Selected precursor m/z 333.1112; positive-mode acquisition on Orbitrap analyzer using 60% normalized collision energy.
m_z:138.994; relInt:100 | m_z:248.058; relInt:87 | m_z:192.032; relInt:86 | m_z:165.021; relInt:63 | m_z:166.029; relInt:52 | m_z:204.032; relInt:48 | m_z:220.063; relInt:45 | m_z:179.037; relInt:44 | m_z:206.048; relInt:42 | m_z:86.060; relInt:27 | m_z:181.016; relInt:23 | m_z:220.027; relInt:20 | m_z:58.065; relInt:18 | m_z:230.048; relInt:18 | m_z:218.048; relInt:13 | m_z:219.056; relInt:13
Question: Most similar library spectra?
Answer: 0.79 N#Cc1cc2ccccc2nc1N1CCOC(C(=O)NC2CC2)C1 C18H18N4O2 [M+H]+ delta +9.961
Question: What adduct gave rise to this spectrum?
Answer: [M+H]+
Question: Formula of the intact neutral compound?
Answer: C16H17ClN4O2
Question: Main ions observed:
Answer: 248.058 C12H11ClN3O+, 220.063 C11H11ClN3+, 220.027 C10H7ClN3O+, 206.048 C10H9ClN3+, 204.032 C10H7ClN3+, 192.032 C9H7ClN3+, 165.021 C8H6ClN2+, 86.060 C4H8NO+
Question: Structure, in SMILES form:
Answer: O=C(NC1CC1)C1CN(c2cnc3cc(Cl)ccc3n2)CCO1
